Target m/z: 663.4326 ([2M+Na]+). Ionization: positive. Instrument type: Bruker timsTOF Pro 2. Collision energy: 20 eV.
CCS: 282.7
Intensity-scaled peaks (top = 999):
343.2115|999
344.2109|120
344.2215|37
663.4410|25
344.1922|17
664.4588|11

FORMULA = C17H28N4O2
PRECURSOR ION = C34H56N8NaO4+
FRAGMENTS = 343.2115 C17H28N4NaO2+
